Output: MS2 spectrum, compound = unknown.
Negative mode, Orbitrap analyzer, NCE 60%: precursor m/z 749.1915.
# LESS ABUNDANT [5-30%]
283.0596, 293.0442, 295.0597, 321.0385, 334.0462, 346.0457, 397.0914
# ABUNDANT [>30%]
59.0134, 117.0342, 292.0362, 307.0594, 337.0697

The [M+HCOO]- assignment implies a neutral mass of 749.1915 - 44.9982 = 704.1933 Da.
743 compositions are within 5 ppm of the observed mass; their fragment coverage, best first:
C39H25FN8O5 +0.1 ppm, 100%
C30H36N6O10S2 -0.2 ppm, 100%
C33H36O17 -2.8 ppm, 100%
Result: C33H36O17 (-2.8 ppm, RDBE 16). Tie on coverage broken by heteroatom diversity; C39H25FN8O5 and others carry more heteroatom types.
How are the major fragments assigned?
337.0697 C19H13O6-, loss of C15H24O13
307.0594 C18H11O5-, loss of C16H26O14
292.0362 C17H8O5-, loss of C17H29O14
117.0342 C8H5O-, loss of C26H32O18
59.0134 C2H3O2-, loss of C32H34O17; acetate or sugar cross-ring ion
Final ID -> COc1c(C2OCC(OC(C)=O)C(OC(C)=O)C2OC(C)=O)c(O)cc2oc(-c3ccc(OC4OC(CO)C(O)C(O)C4O)cc3)cc(=O)c12 | C33H36O17
Identify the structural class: Flavonoid glycosides
